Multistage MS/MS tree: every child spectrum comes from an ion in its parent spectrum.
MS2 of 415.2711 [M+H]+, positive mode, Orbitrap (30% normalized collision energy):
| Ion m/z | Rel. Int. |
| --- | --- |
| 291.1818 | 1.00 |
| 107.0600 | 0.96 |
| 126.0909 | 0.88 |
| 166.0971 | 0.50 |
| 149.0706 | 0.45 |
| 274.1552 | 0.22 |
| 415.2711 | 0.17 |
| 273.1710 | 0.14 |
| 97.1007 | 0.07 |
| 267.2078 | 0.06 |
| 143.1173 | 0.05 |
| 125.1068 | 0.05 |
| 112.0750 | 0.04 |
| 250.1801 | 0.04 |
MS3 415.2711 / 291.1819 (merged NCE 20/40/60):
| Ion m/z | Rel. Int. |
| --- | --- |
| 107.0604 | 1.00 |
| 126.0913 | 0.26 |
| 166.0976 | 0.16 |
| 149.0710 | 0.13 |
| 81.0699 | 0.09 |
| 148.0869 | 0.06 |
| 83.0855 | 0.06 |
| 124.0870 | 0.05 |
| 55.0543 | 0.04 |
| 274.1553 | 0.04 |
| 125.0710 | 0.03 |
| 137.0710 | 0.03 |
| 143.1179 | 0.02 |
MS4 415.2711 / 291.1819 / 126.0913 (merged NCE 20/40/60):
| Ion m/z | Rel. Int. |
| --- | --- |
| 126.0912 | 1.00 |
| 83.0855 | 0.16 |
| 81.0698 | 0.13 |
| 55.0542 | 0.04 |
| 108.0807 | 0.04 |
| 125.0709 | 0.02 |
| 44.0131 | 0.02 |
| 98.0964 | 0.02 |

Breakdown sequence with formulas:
C23H35N4O3+, minus C8H12O gives C15H23N4O2+, minus C8H11N3O gives C7H12NO+
{"formula": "C23H34N4O3", "smiles": "C1CC(NC(=O)CC2CCCCC2)CCC1C(=O)NCc1ccc(NC(C)=O)nc1"}
